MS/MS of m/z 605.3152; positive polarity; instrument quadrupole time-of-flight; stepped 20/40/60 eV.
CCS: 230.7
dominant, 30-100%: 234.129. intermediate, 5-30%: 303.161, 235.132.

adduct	[2M+H]+
formula	C16H19FN4O
smiles	O=C(Cc1ccc(F)cc1)N1CCCCC1Cn1ccnn1
